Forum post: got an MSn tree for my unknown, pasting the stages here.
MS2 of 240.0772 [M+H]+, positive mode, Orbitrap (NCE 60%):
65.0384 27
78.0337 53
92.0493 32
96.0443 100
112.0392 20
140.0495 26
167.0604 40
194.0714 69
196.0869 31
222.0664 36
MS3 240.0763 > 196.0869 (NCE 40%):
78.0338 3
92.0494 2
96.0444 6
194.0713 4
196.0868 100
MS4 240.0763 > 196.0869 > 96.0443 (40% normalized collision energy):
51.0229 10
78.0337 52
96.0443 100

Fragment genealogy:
C13H10N3O2+ -(CO2)-> C12H10N3+
So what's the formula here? C13H9N3O2
Assigned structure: O=C(O)c1cccnc1-n1cnc2ccccc21
